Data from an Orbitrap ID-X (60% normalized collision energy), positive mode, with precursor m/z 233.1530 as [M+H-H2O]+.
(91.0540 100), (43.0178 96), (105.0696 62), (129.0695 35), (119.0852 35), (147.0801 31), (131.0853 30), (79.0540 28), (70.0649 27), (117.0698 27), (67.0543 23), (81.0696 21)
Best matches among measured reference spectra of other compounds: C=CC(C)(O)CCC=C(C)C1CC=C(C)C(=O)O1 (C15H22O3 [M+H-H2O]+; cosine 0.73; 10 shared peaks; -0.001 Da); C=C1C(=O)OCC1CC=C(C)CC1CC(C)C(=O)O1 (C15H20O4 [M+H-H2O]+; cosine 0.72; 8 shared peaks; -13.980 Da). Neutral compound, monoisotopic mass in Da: 250.1569. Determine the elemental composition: C15H22O3. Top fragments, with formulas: 105.0696 C8H9+, 91.0540 C7H7+, 43.0178 C2H3O+. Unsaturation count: 5. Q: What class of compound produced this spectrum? Sesquiterpenoids. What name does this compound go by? Aerugidiol. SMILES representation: CC1=CC(=O)C(=C(C)C)CC2C(C)(O)CCC12O. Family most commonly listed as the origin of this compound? Zingiberaceae.
